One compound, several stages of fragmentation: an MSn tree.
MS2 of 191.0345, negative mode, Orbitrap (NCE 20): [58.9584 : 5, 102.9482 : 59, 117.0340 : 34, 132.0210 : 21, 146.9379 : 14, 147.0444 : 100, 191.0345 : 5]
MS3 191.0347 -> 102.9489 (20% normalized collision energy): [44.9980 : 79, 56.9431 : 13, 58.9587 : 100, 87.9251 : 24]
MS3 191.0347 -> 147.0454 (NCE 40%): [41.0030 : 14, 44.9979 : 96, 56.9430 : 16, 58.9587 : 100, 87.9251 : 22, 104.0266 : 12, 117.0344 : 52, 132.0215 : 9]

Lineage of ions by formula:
C10H7O4- -(CO2)-> C9H7O2-
Ionized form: [M-H]-
Predicted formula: C10H8O4
Output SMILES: COc1c(C(=O)O)oc2ccccc12
Which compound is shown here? 3-methoxy-1-benzofuran-2-carboxylic acid
